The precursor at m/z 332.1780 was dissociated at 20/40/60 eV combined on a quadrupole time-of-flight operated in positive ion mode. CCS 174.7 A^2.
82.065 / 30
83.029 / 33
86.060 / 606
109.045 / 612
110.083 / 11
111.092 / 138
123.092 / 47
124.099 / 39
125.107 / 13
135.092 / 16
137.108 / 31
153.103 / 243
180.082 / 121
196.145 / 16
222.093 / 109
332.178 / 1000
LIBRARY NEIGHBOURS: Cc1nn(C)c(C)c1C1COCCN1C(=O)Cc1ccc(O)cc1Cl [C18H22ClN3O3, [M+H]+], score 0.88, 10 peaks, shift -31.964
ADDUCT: [M+H]+
FORMULA: C18H22FN3O2
FRAGMENTS: 153.103 C8H13N2O+, 109.045 C7H6F+, 86.060 C4H8NO+
DIAGNOSTIC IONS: 109.045 = fluorobenzyl
SMILES: Cc1nn(C)c(C)c1C1COCCN1C(=O)Cc1ccc(F)cc1
